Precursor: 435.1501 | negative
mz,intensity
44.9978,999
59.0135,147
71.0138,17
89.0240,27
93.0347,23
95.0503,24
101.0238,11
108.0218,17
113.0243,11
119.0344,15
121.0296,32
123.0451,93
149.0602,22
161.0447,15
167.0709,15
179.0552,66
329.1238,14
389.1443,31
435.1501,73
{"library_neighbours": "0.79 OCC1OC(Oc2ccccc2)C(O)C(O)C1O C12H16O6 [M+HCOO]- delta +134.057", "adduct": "[M+HCOO]-", "neutral_mass": "390.1526", "formula": "C17H26O10", "fragments": "389.1443 C17H25O10-; 179.0552 C6H11O6-; 123.0451 C7H7O2-; 121.0296 C7H5O2-; 59.0135 C2H3O2-; 44.9978 CHO2-", "neutral_losses": "CH2O2 (formic acid from the adduct) to 389.1443", "diagnostic_ions": "59.0135 = acetate or sugar cross-ring ion", "class": "Lipids and lipid-like molecules > Prenol lipids", "np_class": "Terpenoids; Monoterpenoids; Iridoids monoterpenoids", "smiles": "CC(=O)OC1(C)CCC2(O)C=COC(OC3OC(CO)C(O)C(O)C3O)C21", "name": "reptoside", "main_family": "Lamiaceae", "instrument": "Orbitrap ID-X, MSn scans merged into one pseudo-MS2", "collision_energy": "merged NCE 15/20/30/40/60"}
